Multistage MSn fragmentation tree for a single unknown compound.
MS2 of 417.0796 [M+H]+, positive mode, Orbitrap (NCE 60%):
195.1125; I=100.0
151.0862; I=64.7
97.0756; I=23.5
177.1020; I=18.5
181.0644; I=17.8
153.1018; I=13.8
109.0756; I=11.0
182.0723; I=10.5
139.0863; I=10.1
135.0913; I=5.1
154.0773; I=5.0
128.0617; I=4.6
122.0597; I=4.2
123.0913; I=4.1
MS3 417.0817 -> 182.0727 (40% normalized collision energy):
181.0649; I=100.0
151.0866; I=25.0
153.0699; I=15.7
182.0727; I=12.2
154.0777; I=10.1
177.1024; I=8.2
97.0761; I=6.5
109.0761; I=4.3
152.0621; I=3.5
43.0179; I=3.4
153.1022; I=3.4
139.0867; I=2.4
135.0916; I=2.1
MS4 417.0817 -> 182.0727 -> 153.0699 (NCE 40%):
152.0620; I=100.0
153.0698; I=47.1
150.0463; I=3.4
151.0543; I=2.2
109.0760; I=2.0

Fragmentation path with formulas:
C20H22BrN2O3+ -(C7H12BrN2O2)-> C13H10O+ -(CHO)-> C12H9+
FORMULA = C20H21BrN2O3
SMILES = Cc1c(C(C)=O)c(C)nn1CC(O)COc1ccc2cc(Br)ccc2c1
